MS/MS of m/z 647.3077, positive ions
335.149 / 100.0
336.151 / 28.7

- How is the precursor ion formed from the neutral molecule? [2M+Na]+
- Which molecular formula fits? C17H20N4O2
- Formula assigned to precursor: C34H40N8NaO4+
- Give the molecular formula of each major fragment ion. 335.149 C17H20N4NaO2+
- Instrument: Bruker timsTOF Pro 2
- Collision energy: stepped 20/40/60 eV
- Collision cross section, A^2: 241.4
